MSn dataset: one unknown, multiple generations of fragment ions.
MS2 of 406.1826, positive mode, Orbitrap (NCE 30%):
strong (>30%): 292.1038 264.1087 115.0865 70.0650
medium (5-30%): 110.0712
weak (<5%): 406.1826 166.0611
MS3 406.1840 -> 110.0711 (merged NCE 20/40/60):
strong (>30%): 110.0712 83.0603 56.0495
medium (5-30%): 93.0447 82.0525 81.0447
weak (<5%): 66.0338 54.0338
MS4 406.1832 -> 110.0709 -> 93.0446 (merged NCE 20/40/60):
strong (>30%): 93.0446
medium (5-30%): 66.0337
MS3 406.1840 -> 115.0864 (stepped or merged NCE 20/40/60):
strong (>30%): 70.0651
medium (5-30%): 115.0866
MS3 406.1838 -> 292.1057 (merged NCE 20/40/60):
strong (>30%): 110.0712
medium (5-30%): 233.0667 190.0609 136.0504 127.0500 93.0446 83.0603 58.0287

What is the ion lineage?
C17H24N7O5+ -(C12H16N4O5)-> C5H8N3+ -(H3N)-> C5H5N2+
C17H24N7O5+ -(C12H13N5O4)-> C5H11N2O+
C17H24N7O5+ -(C5H10N2O)-> C12H14N5O4+
- Adduct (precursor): [M+H]+
- Composition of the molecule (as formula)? C17H23N7O5
- What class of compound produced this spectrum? Amino acids, peptides, and analogues
- Compound: Taltirelin
- Resolved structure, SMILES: CN1C(=O)CC(C(=O)NC(Cc2cnc[nH]2)C(=O)N2CCCC2C(N)=O)NC1=O
